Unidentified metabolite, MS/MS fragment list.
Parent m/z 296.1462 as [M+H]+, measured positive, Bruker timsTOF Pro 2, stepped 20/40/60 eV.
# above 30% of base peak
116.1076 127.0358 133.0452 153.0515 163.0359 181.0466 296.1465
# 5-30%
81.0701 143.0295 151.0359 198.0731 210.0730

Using [M+H]+, the arithmetic 296.1462 - 1.0073 gives 295.1389 Da for M.
Candidate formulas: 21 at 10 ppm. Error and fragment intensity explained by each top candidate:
C11H25N3O2S2 +0.4 ppm, 59%
C16H19F2NO2 +1.8 ppm, 97%
C19H18FNO +5.7 ppm, 28%
C9H16F3N7O +7.0 ppm, 71%
The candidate C16H19F2NO2 wins on explained fragment intensity; error +1.8 ppm, RDBE 7.
Interpretation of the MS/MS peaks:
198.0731 C10H10F2NO+, loss of C6H10O
181.0466 C10H7F2O+, loss of C6H13NO
163.0359 C10H5F2+, loss of C6H15NO2
153.0515 C9H7F2+, loss of C7H13NO2
133.0452 C9H6F+, loss of C7H14FNO2
127.0358 C7H5F2+, loss of C9H15NO2
116.1076 C6H14NO+, loss of C10H6F2O
Cleaved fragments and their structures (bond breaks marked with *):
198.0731 *NC(=O)C1CC1c1ccc(F)cc1F
181.0466 *C(=O)C1CC1c1ccc(F)cc1F
153.0515 *C1CC1c1ccc(F)cc1F
127.0358 *C(*)c1ccc(F)cc1F
The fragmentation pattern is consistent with O=C(NCCC1CCCO1)C1CC1c1ccc(F)cc1F, formula C16H19F2NO2.
